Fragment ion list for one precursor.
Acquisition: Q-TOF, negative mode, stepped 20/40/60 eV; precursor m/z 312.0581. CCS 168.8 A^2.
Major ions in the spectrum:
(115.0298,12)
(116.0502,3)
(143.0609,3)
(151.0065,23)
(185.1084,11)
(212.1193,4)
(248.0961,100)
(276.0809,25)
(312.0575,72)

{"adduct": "[M-H]-", "formula": "C13H16ClN3O2S", "smiles": "N#Cc1ccc(S(=O)(=O)NCCC2CCCN2)c(Cl)c1"}
